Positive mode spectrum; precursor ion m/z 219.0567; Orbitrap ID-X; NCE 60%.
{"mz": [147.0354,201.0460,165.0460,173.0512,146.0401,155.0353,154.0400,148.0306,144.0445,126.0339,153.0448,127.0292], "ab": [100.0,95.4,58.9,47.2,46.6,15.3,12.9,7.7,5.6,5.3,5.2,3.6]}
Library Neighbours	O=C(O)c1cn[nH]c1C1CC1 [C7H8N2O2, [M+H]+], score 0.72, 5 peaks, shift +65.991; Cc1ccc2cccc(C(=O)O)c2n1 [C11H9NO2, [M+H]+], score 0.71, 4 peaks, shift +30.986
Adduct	[M+H]+
Formula	C11H7FN2O2
Fragments	201.0460 C11H6FN2O+, 173.0512 C10H6FN2+, 153.0448 C10H5N2+
Neutral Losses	H2O (water) to 201.0460; CH2O2 (formic acid (or H2O + CO)) to 173.0512
Groups	carboxylic acid; benzene ring; pyrimidine; aryl fluoride
Smiles	O=C(O)c1c(F)cccc1-c1ncccn1
Name	2-fluoro-6-(pyrimidin-2-yl)benzoic acid
